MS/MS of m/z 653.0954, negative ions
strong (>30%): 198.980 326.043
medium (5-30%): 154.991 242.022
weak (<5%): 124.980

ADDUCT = [2M-H]-
FORMULA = C14H14ClNO6
PRECURSOR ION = C28H27Cl2N2O12-
FRAGMENTS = 326.043 C14H13ClNO6-, 242.022 C10H9ClNO4-, 154.991 C7H4ClO2-
SMILES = O1CCN(C(=O)c2cc(Cl)c3c(c2)OCO3)CC1CC(=O)O
INSTRUMENT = Bruker timsTOF Pro 2
COLLISION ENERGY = stepped 20/40/60 eV
CCS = 231.7
